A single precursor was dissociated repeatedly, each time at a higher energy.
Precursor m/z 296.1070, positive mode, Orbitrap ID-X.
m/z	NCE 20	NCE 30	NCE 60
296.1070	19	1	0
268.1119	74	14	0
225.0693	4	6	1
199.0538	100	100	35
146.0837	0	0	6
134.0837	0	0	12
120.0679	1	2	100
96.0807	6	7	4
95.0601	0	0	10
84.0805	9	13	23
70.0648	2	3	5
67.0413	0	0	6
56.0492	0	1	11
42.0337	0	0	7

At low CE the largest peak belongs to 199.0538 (C8H11N2O2S+); by high CE, 120.0679 (C7H8N2+) is largest.
Adduct	[M+H]+
Fragments	268.1119 C12H18N3O2S+, 199.0538 C8H11N2O2S+, 134.0837 C8H10N2+, 120.0679 C7H8N2+, 84.0805 C5H10N+, 56.0492 C3H6N+
Formula	C13H17N3O3S
Smiles	CS(=O)(=O)c1ccc(N2CCN(C3CC3)C(=O)C2)nc1
Name	1-cyclopropyl-4-(5-methanesulfonylpyridin-2-yl)piperazin-2-one
